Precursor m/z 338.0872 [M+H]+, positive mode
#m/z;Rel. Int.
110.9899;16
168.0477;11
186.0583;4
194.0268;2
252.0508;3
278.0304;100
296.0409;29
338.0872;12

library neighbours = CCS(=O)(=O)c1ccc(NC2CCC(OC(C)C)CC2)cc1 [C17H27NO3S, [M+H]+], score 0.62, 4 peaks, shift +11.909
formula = C16H19NO3S2
fragments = 296.0409 C13H14NO3S2+, 278.0304 C13H12NO2S2+, 186.0583 C8H12NO2S+, 168.0477 C8H10NOS+, 110.9899 C5H3OS+
groups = ester, amide, thiophene
smiles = CCc1c(C)sc(NC(=O)c2cccs2)c1C(=O)OC(C)C
instrument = Orbitrap ID-X
collision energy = 20% (normalized)
